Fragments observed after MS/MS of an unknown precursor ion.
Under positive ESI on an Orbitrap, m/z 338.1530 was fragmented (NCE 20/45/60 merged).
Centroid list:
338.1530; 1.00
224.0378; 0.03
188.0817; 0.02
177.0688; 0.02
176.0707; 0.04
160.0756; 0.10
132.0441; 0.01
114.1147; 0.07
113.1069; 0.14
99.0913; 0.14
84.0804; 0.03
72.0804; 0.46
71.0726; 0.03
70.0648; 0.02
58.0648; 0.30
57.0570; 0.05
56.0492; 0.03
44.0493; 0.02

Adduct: [M+H]+
Formula: C16H23N3O3S
Smiles: S(=O)(=O)(c1ccc(N2CCCC2=O)cc1)N1CCN(CC)CC1
